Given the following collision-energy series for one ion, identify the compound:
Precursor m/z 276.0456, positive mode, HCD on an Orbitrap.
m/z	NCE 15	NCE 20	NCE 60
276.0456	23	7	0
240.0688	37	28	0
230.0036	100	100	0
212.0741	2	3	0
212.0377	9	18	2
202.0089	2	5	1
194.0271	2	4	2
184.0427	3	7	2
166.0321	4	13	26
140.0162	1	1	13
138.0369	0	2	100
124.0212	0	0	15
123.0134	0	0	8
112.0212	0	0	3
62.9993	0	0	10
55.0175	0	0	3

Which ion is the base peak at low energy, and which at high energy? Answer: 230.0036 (C9H9ClNO2S+) and 138.0369 (C7H8NS+), respectively.
Q: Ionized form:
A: [M+H]+
Q: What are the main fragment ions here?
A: 240.0688 C11H14NO3S+, 230.0036 C9H9ClNO2S+, 212.0377 C9H10NO3S+, 166.0321 C8H8NOS+, 140.0162 C6H6NOS+, 138.0369 C7H8NS+, 124.0212 C6H6NS+, 62.9993 C2H4Cl+
Q: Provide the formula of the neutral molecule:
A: C11H14ClNO3S
Q: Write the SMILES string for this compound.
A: Cc1csc(C(C(=O)OCC)=C(O)C(C)Cl)n1
